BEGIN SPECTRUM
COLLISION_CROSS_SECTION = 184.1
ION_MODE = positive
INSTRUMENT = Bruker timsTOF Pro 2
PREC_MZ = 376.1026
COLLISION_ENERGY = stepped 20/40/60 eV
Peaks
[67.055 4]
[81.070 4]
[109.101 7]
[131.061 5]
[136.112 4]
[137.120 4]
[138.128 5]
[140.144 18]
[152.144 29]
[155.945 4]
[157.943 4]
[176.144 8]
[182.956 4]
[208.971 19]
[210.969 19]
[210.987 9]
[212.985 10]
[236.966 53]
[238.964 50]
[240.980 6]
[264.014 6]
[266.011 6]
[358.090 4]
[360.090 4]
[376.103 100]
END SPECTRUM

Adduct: [M+H]+
Formula: C18H22BrN3O
Groups: tertiary amine, pyridine, piperidine, pyrimidine, aryl bromide
Smiles: O=c1cc(CN2CCC3CCCCC3C2)nc2ccc(Br)cn12
